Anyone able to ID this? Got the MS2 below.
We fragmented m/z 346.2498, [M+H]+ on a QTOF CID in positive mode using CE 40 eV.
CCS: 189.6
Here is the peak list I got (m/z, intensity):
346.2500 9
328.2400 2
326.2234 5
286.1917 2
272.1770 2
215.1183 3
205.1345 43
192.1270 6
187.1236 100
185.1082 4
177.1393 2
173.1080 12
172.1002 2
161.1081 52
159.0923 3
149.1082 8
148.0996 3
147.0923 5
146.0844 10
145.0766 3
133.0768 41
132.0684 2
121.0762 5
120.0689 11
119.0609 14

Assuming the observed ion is [M+H]+, M is 346.2498 - 1.0073 = 345.2425 Da.
10 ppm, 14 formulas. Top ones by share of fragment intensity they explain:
C20H31N3O2 +2.6 ppm, 98%
C10H29F2N9O2 +3.8 ppm, 37%
C15H32ClN7 +5.1 ppm, 15%
C13H28FN9O +7.1 ppm, 15%
C15H29F2N7 -7.9 ppm, 13%
The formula C20H31N3O2 best accounts for the observed fragments, at +2.6 ppm and RDBE 7.
My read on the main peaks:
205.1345 C12H17N2O+, loss of C8H15NO
187.1236 C12H15N2+, loss of C8H17NO2
161.1081 C10H13N2+, loss of C10H19NO2
133.0768 C8H9N2+, loss of C12H23NO2
119.0609 C7H7N2+, loss of C13H25NO2
The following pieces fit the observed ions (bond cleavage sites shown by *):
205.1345 *CNc1ccccc1N1CCC(O)CC1
187.1236 *CNc1ccccc1N1CCC(*)CC1
Our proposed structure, O=C(CNc1ccccc1N1CCC(O)CC1)NCC1CCCCC1, matches the formula C20H31N3O2.
